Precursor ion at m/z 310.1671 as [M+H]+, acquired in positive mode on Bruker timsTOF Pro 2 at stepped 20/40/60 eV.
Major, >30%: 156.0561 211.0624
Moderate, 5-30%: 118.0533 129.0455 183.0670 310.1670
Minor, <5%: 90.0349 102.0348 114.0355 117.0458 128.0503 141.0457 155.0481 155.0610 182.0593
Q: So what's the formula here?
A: C17H19N5O
Q: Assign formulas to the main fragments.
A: 211.0624 C11H7N4O+, 183.0670 C10H7N4+, 156.0561 C9H6N3+
Q: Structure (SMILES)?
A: c1cc(C(=O)N(CC)CC(=C)C)ccc1-n1ncc(C#N)c1N
